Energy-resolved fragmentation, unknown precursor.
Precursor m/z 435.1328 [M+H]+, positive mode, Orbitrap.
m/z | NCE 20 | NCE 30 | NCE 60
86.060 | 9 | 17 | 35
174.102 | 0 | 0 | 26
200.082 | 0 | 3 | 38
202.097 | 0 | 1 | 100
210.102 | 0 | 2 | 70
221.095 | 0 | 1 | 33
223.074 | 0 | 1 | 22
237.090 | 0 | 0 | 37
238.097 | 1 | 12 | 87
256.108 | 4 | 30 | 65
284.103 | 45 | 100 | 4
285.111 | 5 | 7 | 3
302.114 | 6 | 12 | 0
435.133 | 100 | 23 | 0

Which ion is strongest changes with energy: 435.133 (C19H23N4O6S+) at the low end, 202.097 (C11H12N3O+) at the high end.
{"fragments": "284.103 C15H14N3O3+, 256.108 C14H14N3O2+, 238.097 C14H12N3O+, 210.102 C13H12N3+, 202.097 C11H12N3O+, 200.082 C11H10N3O+, 174.102 C10H12N3+, 86.060 C4H8NO+", "formula": "C19H22N4O6S", "smiles": "COc1ccc(-c2c(C)nn3c2NC(=O)CCC3=O)cc1S(=O)(=O)N1CCOCC1", "name": "3-[4-METHOXY-3-(MORPHOLINE-4-SULFONYL)PHENYL]-2-METHYL-4H,5H,6H,7H,8H-PYRAZOLO[1,5-A][1,3]DIAZEPINE-5,8-DIONE"}
